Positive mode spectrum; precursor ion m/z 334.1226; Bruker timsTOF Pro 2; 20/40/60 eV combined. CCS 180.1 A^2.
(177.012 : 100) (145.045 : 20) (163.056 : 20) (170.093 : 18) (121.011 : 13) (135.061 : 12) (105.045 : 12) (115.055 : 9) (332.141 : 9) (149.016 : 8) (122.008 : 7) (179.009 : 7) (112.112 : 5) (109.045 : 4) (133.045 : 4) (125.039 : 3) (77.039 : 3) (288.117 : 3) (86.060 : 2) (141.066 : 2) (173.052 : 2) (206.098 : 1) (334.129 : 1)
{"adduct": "[M+H]+", "neutral_mass": "333.1147", "candidate_formulas": "C10H25Cl2N5OS (-1.1 ppm), C16H19N3O3S (+1.8 ppm), C9H13F6N7 (+5.0 ppm), C9H19F3N5O3P (-7.3 ppm), C13H20F5NOS (-9.8 ppm); 68 CHNOPSFCl formulas within 10 ppm", "formula": "C16H19N3O3S", "rdbe": "9", "smiles": "O=C(NC(C(=O)O)C1CCCCC1)c1ccc(-c2cc[nH]n2)s1"}
